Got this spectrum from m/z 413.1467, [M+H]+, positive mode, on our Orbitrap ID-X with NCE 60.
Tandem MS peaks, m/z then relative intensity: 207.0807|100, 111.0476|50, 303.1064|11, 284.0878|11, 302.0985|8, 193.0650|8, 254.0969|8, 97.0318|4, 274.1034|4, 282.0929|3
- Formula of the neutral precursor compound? C26H18F2N2O
- Please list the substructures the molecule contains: ketone, benzene ring, pyridine, aryl fluoride
- Top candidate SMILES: O=C1c2ccccc2C(Cc2ccnc(F)c2)(Cc2ccnc(F)c2)c2ccccc21
